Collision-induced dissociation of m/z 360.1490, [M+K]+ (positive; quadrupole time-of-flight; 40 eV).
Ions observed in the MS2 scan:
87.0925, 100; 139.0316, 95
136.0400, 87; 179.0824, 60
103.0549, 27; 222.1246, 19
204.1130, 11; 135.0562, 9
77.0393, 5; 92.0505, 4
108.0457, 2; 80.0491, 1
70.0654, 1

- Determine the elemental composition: C17H24FN3O2
- 2D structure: CCC(=O)N1CCC(NC(=O)NCCCc2cccc(F)c2)C1
